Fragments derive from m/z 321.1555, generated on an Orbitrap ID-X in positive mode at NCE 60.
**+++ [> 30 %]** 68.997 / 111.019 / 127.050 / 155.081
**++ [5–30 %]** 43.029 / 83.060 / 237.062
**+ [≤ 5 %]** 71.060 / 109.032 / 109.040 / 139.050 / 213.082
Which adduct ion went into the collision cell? [M+H]+. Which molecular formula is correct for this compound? C15H20N4O4. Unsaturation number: 8. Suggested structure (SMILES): CCOC(=O)c1cnn(-c2nc(OCC)cc(OCC)n2)c1C. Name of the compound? ethyl 1-(4,6-diethoxy-2-pyrimidinyl)-5-methyl-1H-pyrazole-4-carboxylate.
